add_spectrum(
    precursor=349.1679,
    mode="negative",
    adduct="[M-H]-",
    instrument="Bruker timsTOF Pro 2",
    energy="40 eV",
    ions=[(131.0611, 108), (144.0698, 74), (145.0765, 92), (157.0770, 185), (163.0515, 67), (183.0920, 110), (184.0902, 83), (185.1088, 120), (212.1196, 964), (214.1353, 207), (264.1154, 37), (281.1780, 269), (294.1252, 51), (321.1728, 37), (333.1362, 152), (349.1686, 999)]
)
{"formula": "C20H22N4O2", "smiles": "Cc1ccc2[nH]c(C3CCCN(C(=O)c4cccn(C)c4=O)C3)nc2c1"}
